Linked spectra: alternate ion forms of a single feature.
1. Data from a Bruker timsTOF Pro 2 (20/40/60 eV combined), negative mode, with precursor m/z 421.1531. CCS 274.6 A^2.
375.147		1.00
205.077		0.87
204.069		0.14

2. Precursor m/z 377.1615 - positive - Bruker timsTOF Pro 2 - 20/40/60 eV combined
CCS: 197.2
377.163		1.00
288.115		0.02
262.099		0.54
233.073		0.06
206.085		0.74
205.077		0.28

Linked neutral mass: 376.1549 from 421.1531 as [M+HCOO]-; 376.1542 from 377.1615 as [M+H]+
Identify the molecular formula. C21H20N4O3
Assign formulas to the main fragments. from the [M+H]+ precursor, 262.099 C16H12N3O+; 233.073 C15H9N2O+; 206.085 C14H10N2+; 205.077 C14H9N2+
Can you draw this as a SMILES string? COCC(=O)NC1CN(C(=O)c2cc(-c3ccncc3)nc3ccccc23)C1
